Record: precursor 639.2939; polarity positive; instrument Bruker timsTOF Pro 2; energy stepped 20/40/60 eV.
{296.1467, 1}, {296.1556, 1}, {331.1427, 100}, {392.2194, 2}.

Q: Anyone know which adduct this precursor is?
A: [2M+Na]+
Q: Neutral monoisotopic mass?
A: 308.1525
Q: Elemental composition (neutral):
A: C19H20N2O2
Q: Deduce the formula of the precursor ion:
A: C38H40N4NaO4+
Q: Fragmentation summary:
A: 331.1427 C19H20N2NaO2+
